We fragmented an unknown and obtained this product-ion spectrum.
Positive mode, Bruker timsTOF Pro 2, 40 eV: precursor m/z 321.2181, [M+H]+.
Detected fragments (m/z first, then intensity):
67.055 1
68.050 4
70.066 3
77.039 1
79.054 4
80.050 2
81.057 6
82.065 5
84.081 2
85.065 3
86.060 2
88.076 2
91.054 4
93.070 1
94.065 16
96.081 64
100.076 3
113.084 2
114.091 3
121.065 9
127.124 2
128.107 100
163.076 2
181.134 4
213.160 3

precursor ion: C18H29N2O3+
formula: C18H28N2O3
smiles: COC1CC(CN(C)C(=O)CCOc2cccc(C)c2)N(C)C1
